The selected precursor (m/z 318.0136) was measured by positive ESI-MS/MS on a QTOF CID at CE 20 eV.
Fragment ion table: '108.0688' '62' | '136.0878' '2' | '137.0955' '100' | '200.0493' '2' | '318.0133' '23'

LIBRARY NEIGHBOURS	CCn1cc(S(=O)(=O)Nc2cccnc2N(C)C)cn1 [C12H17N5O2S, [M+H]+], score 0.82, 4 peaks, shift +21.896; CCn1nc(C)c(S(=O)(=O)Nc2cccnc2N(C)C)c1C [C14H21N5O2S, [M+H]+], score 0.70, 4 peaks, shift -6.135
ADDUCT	[M+H]+
NEUTRAL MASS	317.0059
FORMULA	C11H12ClN3O2S2
FRAGMENTS	108.0688 C6H8N2+
GROUPS	sulfonamide; pyridine; thiophene; aryl chloride
SMILES	c1(NS(=O)(=O)c2ccc(Cl)s2)cccnc1N(C)C
